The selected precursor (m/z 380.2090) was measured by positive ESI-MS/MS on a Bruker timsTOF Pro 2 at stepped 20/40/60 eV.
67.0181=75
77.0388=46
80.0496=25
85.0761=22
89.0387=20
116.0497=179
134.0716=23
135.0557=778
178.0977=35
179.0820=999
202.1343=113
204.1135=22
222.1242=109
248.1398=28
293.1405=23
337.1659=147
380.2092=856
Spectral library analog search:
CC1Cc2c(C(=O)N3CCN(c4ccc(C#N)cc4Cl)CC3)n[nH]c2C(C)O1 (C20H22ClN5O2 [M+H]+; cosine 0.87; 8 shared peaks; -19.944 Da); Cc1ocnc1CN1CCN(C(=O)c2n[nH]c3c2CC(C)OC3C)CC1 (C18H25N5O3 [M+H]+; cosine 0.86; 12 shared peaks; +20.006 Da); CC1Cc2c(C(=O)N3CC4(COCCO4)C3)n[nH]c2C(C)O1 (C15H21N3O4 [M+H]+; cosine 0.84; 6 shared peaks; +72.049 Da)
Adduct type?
[M+H]+
What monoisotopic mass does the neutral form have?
379.2008
Candidate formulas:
C21H25N5O2 (+2.4 ppm), C13H30ClN9S (-4.3 ppm), C13H26FN7O5 (+10.0 ppm); 43 CHNOPSFCl formulas within 10 ppm
Which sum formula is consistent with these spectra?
C21H25N5O2
Deduce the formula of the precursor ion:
C21H26N5O2+
Write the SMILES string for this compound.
CC1Cc2c(C(=O)N3CCN(Cc4ccc(C#N)cc4)CC3)n[nH]c2C(C)O1
